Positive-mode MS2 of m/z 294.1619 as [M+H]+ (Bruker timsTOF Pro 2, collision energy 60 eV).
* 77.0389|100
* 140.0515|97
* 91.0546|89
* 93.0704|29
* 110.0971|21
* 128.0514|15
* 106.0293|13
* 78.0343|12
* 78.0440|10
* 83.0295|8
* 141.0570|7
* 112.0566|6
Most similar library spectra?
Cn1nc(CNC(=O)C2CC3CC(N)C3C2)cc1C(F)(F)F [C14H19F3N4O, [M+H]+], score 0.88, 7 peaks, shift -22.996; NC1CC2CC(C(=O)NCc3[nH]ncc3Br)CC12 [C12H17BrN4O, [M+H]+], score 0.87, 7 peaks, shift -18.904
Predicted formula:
C15H20FN3O2
Assign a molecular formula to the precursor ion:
C15H21FN3O2+
Fragmentation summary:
140.0515 C7H7FNO+, 91.0546 C7H7+, 77.0389 C6H5+
Loss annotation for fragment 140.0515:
C8H14N2O
Rings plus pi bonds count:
7
Which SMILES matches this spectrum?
COc1ccnc(CNC(=O)C2CC3CC(N)C3C2)c1F
